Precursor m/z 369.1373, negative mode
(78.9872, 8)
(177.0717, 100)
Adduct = [M+Cl]-
Formula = C13H26N4O4S
Fragments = 177.0717 C6H13N2O2S-, 78.9872 CH3O2S-
Groups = tertiary amine, sulfonamide, urea, piperidine, morpholine
Smiles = C1CN(CCNC(=O)N2CCCC(NS(C)(=O)=O)C2)CCO1
Instrument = Bruker timsTOF Pro 2
Collision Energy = 40 eV
Ccs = 181.3
